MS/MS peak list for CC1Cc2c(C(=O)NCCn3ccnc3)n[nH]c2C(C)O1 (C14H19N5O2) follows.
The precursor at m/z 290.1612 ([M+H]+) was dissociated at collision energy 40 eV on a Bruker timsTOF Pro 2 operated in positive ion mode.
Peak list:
        m/z  Intensität
   106.0407           2
   134.0719          39
   135.0577          22
   178.0981         100
   179.0861          34
   222.1247          39
Ion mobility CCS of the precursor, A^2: 174.3
